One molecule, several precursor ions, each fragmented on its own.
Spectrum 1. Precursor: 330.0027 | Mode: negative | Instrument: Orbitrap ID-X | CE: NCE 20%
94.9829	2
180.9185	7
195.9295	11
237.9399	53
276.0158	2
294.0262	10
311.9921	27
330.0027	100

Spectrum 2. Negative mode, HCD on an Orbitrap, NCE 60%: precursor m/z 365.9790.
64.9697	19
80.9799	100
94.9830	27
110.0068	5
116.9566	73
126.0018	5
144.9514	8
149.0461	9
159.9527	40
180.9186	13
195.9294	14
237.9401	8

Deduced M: 331.0100 from 330.0027 as [M-H]-, 331.0096 from 365.9790 as [M+Cl]-.
1. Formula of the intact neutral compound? C13H14ClNO3S2
2. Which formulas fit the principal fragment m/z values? from the [M+Cl]- precursor, 195.9294 C4H3ClNO2S2-, 159.9527 C4H2NO2S2-, 116.9566 C4H2ClS-, 80.9799 C4HS-, 64.9697 HO2S-
3. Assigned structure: O=S(=O)(NCC(O)Cc1ccccc1)c1ccc(Cl)s1
